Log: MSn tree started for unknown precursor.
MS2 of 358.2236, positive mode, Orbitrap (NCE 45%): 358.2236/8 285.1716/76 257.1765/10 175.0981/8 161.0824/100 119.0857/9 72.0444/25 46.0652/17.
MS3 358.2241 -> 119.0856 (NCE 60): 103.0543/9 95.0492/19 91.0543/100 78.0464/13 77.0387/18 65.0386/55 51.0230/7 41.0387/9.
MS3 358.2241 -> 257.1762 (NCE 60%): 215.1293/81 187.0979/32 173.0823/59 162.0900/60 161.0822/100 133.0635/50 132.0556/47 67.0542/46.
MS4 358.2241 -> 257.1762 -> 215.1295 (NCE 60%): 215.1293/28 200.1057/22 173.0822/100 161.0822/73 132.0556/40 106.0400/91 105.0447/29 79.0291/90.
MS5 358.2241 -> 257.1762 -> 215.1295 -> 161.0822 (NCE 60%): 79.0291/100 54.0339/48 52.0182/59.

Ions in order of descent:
C19H28N5O2+ -(C10H17N5O2)-> C9H11+
C19H28N5O2+ -(C4H7NO2)-> C15H21N4+ -(C3H6)-> C12H15N4+ -(C4H6)-> C8H9N4+
Name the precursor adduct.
[M+H]+
Which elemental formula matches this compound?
C19H27N5O2
Candidate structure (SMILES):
CCc1nc(C#N)cc(N2CCC(C3CCC(C(=O)N(C)C)O3)CC2)n1
